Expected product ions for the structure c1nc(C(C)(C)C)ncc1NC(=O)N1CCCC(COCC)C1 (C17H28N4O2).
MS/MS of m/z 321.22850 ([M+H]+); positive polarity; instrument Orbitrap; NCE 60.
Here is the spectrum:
mass abundance ion
44.04931 44 C2H6N+
57.06961 87 C4H9+
98.09602 51 C6H12N+
122.03441 68 C5H4N3O+
135.04244 28 C6H5N3O+
135.05487 45 C7H7N2O+
137.07051 68 C7H9N2O+
148.05005 37 C7H6N3O+
153.06551 44 C7H9N2O2+
162.06587 68 C8H8N3O+
163.07364 306 C8H9N3O+
178.09715 1000 C9H12N3O+
